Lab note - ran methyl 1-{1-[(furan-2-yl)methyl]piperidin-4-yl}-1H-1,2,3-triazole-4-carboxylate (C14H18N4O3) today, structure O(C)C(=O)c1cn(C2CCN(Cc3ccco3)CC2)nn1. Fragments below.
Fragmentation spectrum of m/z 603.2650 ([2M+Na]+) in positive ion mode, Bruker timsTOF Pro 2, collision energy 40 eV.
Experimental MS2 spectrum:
81.033: 2
164.107: 11
187.097: 3
241.132: 2
313.128: 100
CCS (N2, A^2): 264.4
